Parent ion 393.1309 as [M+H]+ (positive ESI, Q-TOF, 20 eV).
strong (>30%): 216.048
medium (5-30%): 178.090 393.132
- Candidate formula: C19H24N2O3S2
- Top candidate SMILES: CC1(C)CCN(C(=O)c2c(-n3cccc3)sc3c2CCC3)CCS1(=O)=O
- Exam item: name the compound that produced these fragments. 7,7-dimethyl-4-[2-(1H-pyrrol-1-yl)-4H,5H,6H-cyclopenta[b]thiophene-3-carbonyl]-1lambda6,4-thiazepane-1,1-dione
